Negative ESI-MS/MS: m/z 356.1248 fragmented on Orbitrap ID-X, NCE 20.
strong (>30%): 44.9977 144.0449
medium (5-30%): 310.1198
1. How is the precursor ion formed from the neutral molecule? [M+HCOO]-
2. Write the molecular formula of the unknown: C17H17N3O3
3. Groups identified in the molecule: amide; benzene ring
4. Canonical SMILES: Cc1noc(C)c1CC(=O)NCc1cc(-c2ccccc2)on1
